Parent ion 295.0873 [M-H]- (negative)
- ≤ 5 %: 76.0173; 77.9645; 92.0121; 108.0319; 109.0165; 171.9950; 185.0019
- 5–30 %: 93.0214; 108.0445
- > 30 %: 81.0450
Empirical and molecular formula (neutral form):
C12H16N4O3S
Note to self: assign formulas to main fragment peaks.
108.0445 C6H6NO-, 81.0450 C4H5N2-, 77.9645 NO2S-
Which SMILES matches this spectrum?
COc1ccc(S(=O)(=O)NCCn2cc(C)cn2)cn1
Instrument:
Bruker timsTOF Pro 2
Energy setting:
60 eV
Collision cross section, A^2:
169.9
